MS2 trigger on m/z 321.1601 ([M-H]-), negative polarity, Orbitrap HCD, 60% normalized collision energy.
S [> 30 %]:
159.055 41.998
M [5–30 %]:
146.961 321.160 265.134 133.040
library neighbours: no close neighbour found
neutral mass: 322.1681
candidate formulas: C12H26N4O4S (-0.3 ppm), C20H22N2O2 (-2.3 ppm), C11H24FN6O2P (-2.7 ppm); 13 CHNOPSFCl formulas within 5 ppm
formula: C20H22N2O2
fragments: 265.134 C17H17N2O-, 159.055 C9H7N2O-, 133.040 C7H5N2O-, 41.998 CNO-
smiles: Cc1cc(C)cc(C(=O)Nc2cccc(N3CCCCC3=O)c2)c1
